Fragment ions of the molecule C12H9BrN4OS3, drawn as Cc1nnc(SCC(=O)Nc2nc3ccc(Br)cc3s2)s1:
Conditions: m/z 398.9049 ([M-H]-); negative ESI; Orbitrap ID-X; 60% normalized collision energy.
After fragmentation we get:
major, over 30%: 57.9750,78.9180,130.9732,226.9266
